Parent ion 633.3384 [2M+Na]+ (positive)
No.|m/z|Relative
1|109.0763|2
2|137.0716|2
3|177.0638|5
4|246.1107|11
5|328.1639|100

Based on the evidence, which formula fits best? C16H23N3O3
Note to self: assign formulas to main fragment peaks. 328.1639 C16H23N3NaO3+; 246.1107 C12H17NNaO3+
Structure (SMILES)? Cc1cnn(CCC(=O)N2CCC(C(=O)O)C3CCCC32)c1
Which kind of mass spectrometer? Bruker timsTOF Pro 2
Which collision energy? 60 eV
CCS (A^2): 244.7
